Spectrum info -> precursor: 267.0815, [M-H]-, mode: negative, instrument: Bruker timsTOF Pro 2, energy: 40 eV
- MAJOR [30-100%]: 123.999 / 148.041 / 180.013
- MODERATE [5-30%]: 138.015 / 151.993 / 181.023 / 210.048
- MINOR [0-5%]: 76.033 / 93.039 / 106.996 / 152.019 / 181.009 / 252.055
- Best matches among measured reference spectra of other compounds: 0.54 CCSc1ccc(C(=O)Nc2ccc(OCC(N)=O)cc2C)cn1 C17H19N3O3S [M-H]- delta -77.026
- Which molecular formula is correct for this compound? C12H16N2O3S
- The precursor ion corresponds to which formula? C12H15N2O3S-
- Major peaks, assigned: 180.013 C8H6NO2S-; 138.015 C7H6OS-; 123.999 C6H4OS-
- 2D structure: CC(=O)NCCNC(=O)c1ccc(S(C)=O)cc1
